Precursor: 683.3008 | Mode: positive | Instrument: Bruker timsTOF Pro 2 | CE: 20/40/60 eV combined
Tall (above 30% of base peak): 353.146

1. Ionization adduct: [2M+Na]+
2. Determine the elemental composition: C16H21F3N2O2
